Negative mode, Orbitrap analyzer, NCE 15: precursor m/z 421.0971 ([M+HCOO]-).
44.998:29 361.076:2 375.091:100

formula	C19H18ClFN2O3
fragments	375.091 C19H17ClFN2O3-
neutral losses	CH2O2 (formic acid from the adduct) to 375.091
smiles	COc1ccc(Cl)cc1C(=O)NCC1CC(=O)N(c2ccc(F)cc2)C1
